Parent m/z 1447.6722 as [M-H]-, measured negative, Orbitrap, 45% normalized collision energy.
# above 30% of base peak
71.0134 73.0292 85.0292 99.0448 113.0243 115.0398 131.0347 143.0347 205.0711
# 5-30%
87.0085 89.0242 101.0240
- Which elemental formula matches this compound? C69H108O32
- What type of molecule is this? Lipids and lipid-like molecules > Prenol lipids > Terpene glycosides
- Suggested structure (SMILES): CC=C(C)C(=O)OC1C(OC(=O)C(C)=CC)C23C(O)CC4(C)C5(C)CCC6C(C)(C)C(OC7OC(C(=O)O)C(O)C(OC8OC(CO)C(O)C(O)C8OC8OC(C)C(O)C(O)C8OC8OCC(O)C(O)C8O)C7OC7OC(CO)C(O)C(O)C7O)CCC6(C)C5CCC4(OC2O)C3CC1(C)C
- Anyone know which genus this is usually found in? Maesa
